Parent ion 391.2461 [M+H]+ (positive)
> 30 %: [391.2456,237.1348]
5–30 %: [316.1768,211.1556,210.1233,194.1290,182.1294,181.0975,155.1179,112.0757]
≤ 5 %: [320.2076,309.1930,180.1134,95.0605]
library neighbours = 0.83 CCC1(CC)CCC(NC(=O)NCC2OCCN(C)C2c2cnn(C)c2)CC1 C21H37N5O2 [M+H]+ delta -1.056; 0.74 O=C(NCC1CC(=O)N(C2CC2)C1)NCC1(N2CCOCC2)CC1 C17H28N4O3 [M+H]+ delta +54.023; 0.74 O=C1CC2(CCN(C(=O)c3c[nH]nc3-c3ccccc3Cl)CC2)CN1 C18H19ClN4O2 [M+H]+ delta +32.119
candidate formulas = C21H33F3O3 (+1.7 ppm), C19H30N6O3 (+2.3 ppm), C23H34O5 (-4.6 ppm), C19H33ClF2N4 (+6.8 ppm); 44 CHNOPSFCl formulas within 10 ppm
formula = C19H30N6O3
fragments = 316.1768 C16H22N5O2+; 237.1348 C11H17N4O2+; 210.1233 C10H16N3O2+; 194.1290 C10H16N3O+; 182.1294 C9H16N3O+; 181.0975 C9H13N2O2+; 155.1179 C8H15N2O+; 112.0757 C6H10NO+
smiles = CN1CCOC(CNC(=O)NC2CC3CCCCN3C2=O)C1c1cnn(C)c1
instrument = Bruker timsTOF Pro 2
collision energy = 20 eV
ccs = 194.9
